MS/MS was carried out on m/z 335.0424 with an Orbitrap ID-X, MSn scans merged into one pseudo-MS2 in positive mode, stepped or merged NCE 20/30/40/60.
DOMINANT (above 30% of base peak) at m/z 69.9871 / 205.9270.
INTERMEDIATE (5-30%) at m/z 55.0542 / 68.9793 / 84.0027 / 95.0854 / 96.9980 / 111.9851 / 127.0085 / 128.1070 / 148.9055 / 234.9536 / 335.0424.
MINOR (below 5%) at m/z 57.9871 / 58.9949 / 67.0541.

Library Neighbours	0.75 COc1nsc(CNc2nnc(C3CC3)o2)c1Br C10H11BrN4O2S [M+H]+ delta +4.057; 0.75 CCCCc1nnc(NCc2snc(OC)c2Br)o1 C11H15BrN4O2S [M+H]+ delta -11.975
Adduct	[M+H]+
Formula	C12H19BrN2O2S
Groups	alcohol, methoxy, secondary amine, aryl bromide
Smiles	COc1nsc(CNCC(CO)CC2CC2)c1Br
